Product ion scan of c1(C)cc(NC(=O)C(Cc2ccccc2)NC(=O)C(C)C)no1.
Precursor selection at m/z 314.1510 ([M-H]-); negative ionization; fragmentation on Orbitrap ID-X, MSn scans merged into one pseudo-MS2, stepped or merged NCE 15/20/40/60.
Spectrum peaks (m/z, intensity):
large (above 30% of base peak): 96.0199 153.0538 244.1077 272.1388
medium (5-30%): 41.0142 91.0550 96.0323 97.0401 110.0356 124.0637 181.0848 216.1019 314.1489
small (below 5%): 41.9982 125.0714 202.0976
